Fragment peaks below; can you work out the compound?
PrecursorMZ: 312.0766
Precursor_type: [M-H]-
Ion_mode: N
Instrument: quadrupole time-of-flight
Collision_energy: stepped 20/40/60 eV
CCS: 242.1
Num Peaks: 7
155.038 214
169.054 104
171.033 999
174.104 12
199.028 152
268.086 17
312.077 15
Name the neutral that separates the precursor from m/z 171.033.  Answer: C6H7NO3. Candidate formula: C13H16ClN3O4. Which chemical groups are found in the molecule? carboxylic acid; amide; morpholine; pyrimidine; aryl chloride. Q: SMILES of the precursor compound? CC(C)c1ncc(Cl)c(C(=O)N2CCOCC2C(=O)O)n1.
